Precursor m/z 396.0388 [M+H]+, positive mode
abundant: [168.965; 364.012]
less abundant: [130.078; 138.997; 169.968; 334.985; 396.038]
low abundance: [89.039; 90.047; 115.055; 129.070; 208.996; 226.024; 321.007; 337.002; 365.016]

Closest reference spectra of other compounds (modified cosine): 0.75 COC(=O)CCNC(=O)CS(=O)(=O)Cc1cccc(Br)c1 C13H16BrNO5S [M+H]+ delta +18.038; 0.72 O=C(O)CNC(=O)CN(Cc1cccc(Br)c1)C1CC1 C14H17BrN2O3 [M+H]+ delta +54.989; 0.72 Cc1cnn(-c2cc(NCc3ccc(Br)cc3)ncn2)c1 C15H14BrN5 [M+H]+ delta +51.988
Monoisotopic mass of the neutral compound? 395.0303
State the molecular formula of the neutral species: C16H18BrN3O2S
Can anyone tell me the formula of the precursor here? C16H19BrN3O2S+
Neutral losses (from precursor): CH4O (methanol) to 364.012
Rings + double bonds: 9
Substructure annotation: methoxy; urea; benzene ring; thiazole; aryl bromide
Compound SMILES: COCc1csc(NC(=O)N2CC(Cc3ccccc3Br)C2)n1
MS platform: Bruker timsTOF Pro 2
CE: stepped 20/40/60 eV
CCS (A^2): 186.4
